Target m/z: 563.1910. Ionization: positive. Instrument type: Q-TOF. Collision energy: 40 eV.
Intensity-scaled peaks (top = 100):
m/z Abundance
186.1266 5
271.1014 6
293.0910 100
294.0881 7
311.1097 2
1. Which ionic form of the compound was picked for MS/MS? [2M+Na]+
2. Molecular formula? C15H14N2O3
